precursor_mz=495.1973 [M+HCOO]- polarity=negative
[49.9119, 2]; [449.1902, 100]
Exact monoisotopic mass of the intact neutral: 450.1991. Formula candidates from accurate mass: C21H25F3N6O2 (0.0 ppm), C31H27FO2 (-0.9 ppm), C21H33F3N2OS2 (+1.0 ppm), C26H30F4S (-3.0 ppm); 96 CHNOPSFCl formulas within 5 ppm. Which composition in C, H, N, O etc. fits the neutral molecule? C21H25F3N6O2. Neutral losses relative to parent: CH2O2 (formic acid from the adduct) to 449.1902. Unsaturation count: 11. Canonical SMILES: CCC(=O)N1CCC(Nc2ncnc3c2CN(c2cnc(OC)c(C(F)(F)F)c2)CC3)C1. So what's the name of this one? Leniolisib. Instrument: Orbitrap ID-X. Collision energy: NCE 20.
